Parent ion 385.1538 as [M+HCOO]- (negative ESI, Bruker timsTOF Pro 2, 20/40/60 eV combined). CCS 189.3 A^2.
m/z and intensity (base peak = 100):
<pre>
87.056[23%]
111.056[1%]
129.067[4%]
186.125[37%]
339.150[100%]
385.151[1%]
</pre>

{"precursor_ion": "C16H25N4O5S-", "neutral_losses": "CH2O2 (formic acid from the adduct) to 339.150", "formula": "C15H24N4O3S", "smiles": "s1ccc(C)c1CNC(=O)N1CCOC(CN(C)CC(N)=O)C1"}
